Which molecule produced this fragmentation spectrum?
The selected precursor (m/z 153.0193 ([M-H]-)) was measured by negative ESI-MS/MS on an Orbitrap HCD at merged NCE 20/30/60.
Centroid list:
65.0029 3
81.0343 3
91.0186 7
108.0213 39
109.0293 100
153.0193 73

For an [M-H]- ion, the uncharged species has mass 153.0193 + 1.0073 = 154.0266 Da.
Q: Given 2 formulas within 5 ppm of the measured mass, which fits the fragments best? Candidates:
C7H6O4 -0.2 ppm, 100%
C5H8F2OS +1.2 ppm, 2%
Result: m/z 109.0293 explained (C6H5O2-, C7H6O4); not explained (C5H8F2OS).
Fragment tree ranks C7H6O4 first (-0.2 ppm, RDBE 5).
Fragment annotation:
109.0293 C6H5O2-, loss of carbon dioxide (CO2)
108.0213 C6H4O2-, loss of CHO2
91.0186 C6H3O-, loss of CH2O3
Structural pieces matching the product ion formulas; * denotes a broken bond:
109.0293 *c1cccc(O)c1O
108.0213 *c1cccc(O)c1O
Confirmed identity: 2,3-Dihydroxybenzoic acid, C7H6O4, C(=O)(O)c1cccc(O)c1O
Which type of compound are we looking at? Benzenoids > Benzene and substituted derivatives > Benzoic acids and derivatives
